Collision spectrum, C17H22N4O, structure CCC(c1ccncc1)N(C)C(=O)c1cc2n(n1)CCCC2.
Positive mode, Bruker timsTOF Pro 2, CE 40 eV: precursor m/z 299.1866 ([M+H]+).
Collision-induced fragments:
106.0655:10[C7H8N+] 108.0812:10[C7H10N+] 120.0812:16[C8H10N+] 121.0766:56[C7H9N2+] 135.0924:92[C8H11N2+] 149.0715:100[C8H9N2O+] 150.1158:59[C9H14N2+] 162.1033:35[C9H12N3+]
Ion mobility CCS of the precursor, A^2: 179.6
